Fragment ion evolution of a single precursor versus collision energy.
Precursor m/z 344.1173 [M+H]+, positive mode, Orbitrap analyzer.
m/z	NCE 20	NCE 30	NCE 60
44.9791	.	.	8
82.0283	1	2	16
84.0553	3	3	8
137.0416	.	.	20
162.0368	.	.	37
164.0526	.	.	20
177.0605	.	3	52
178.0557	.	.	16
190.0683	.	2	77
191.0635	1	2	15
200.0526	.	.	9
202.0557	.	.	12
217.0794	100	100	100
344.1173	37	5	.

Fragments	217.0794 C12H13N2S+, 202.0557 C11H10N2S+, 191.0635 C10H11N2S+, 190.0683 C11H12NS+, 178.0557 C9H10N2S+, 164.0526 C9H10NS+, 162.0368 C9H8NS+, 82.0283 C4H4NO+
Formula	C16H17N5O2S
Smiles	Cc1ccc(C)c2sc(N3CC(OC(=O)c4cn(C)nn4)C3)nc12
